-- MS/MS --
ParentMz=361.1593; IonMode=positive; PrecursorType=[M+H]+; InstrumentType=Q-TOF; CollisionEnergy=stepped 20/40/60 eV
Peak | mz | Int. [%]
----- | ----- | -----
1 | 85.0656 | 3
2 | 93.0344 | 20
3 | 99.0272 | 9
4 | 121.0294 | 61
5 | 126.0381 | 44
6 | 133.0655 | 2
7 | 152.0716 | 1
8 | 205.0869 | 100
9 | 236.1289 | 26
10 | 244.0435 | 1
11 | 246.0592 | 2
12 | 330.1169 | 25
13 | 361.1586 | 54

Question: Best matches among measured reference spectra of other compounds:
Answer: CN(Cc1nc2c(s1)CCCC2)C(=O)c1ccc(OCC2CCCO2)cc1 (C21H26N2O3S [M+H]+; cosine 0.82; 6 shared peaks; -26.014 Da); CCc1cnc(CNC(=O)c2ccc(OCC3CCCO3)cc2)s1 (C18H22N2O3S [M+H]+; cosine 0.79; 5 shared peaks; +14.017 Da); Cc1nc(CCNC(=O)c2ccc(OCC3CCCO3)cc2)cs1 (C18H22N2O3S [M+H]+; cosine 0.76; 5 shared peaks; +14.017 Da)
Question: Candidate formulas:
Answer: C18H29ClO3S (-1.6 ppm), C19H24N2O3S (+3.5 ppm), C11H20F4N6O3 (-3.5 ppm); 84 CHNOPSFCl formulas within 10 ppm
Question: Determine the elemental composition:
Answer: C19H24N2O3S
Question: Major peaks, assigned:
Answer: 330.1169 C18H20NO3S+, 236.1289 C13H18NO3+, 205.0869 C12H13O3+, 126.0381 C6H8NS+, 121.0294 C7H5O2+, 93.0344 C6H5O+
Question: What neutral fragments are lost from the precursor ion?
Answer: CH5N (methylamine) to 330.1169
Question: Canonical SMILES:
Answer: CCc1cnc(CN(C)C(=O)c2cccc(OCC3CCCO3)c2)s1
Question: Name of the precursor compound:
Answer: N-[(5-ethyl-1,3-thiazol-2-yl)methyl]-N-methyl-3-[(oxolan-2-yl)methoxy]benzamide
